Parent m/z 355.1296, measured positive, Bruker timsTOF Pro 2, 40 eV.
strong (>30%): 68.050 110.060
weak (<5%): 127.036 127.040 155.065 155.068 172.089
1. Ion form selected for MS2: [M+H]+
2. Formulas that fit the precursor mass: C19H24ClFOS (+0.8 ppm), C17H20F2N2O2S (+2.7 ppm), C14H19ClN6O3 (+4.5 ppm), C16H19F5O3 (-8.8 ppm); 90 CHNOPSFCl formulas within 10 ppm
3. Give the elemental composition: C17H20F2N2O2S
4. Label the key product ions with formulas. 127.036 C7H5F2+; 110.060 C6H8NO+; 68.050 C4H6N+
5. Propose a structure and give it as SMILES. Cc1noc(C)c1CSCC(=O)NCC(C)c1ccc(F)c(F)c1
6. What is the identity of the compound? N-[2-(3,4-difluorophenyl)propyl]-2-{[(3,5-dimethyl-1,2-oxazol-4-yl)methyl]sulfanyl}acetamide
